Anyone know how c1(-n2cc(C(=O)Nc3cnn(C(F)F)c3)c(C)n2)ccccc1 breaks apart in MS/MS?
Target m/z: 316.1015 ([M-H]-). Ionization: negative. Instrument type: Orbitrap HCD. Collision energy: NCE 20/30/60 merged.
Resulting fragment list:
316.1008 = 100
92.0249 = 66
249.0776 = 50
65.0140 = 31
296.0947 = 16
276.0884 = 12
116.0501 = 9
64.0062 = 7
112.0312 = 6
65.9980 = 4
157.0765 = 4
138.0104 = 4
41.9981 = 3
90.0093 = 3
165.0451 = 3
173.0464 = 3
